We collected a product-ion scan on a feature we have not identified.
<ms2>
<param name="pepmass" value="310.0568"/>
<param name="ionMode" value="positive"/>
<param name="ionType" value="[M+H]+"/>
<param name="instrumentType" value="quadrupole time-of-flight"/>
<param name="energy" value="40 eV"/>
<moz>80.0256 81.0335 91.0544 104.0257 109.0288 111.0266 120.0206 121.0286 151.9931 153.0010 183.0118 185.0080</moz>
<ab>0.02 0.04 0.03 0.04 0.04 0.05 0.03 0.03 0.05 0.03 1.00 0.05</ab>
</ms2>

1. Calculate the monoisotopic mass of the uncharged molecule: 309.0493
2. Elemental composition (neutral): C14H15NO3S2
3. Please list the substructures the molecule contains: amide, sulfone, benzene ring, thiophene
4. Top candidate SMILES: CS(=O)(=O)c1ccccc1C(=O)NCCc1cccs1
